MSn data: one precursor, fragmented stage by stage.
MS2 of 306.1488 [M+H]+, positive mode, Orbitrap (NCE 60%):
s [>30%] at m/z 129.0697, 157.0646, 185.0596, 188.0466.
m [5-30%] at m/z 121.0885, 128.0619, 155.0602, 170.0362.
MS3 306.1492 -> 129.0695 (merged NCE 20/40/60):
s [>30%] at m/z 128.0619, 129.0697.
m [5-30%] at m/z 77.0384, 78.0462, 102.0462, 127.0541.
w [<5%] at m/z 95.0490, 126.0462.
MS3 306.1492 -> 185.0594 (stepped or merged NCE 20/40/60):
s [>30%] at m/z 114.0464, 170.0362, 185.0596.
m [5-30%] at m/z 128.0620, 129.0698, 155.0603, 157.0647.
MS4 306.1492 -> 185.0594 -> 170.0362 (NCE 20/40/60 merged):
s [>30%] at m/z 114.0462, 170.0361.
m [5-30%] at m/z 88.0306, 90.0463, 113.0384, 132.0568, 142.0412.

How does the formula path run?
C20H20NO2+ -(C10H11NO2)-> C10H9+
C20H20NO2+ -(C8H11N)-> C12H9O2+ -(CH3)-> C11H6O2+
FORMULA: C20H19NO2
SMILES: COc1c(C(=O)Nc2ccc(C)cc2C)ccc2ccccc12
